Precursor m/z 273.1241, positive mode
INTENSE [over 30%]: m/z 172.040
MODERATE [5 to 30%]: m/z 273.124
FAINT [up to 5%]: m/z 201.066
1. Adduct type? [M+H]+
2. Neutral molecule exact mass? 272.1161
3. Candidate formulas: C15H16N2O3 (+2.7 ppm), C13H21O4P (-3.4 ppm), C9H17N6O2P (+6.5 ppm), C10H22F2N2S2 (-8.9 ppm); 27 CHNOPSFCl formulas within 10 ppm
4. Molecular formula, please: C15H16N2O3
5. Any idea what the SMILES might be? COCC1CCN1C(=O)c1cccc2ccc(O)nc12
6. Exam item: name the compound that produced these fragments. 8-[2-(methoxymethyl)azetidine-1-carbonyl]quinolin-2-ol
7. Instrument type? Bruker timsTOF Pro 2
8. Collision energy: 20 eV
9. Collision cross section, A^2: 159.1
